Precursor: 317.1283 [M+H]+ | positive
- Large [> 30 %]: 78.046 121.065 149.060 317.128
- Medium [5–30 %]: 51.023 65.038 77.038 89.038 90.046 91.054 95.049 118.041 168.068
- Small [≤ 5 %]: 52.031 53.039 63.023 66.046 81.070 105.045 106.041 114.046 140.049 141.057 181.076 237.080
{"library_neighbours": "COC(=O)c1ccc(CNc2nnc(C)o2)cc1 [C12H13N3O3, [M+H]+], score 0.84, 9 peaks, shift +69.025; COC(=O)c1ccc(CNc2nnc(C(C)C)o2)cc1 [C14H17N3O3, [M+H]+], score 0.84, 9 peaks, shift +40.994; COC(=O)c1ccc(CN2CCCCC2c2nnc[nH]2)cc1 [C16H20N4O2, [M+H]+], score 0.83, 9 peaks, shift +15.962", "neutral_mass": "316.1212", "formula": "C20H16N2O2", "fragments": "168.068 C11H8N2+; 149.060 C9H9O2+; 121.065 C8H9O+; 91.054 C7H7+; 90.046 C7H6+; 89.038 C7H5+; 78.046 C6H6+; 77.038 C6H5+", "smiles": "CC(=O)Oc1ccc(Cn2cnc3cc4ccccc4cc32)cc1", "instrument": "Orbitrap ID-X, MSn scans merged into one pseudo-MS2", "collision_energy": "stepped or merged NCE 20/40/45/60"}
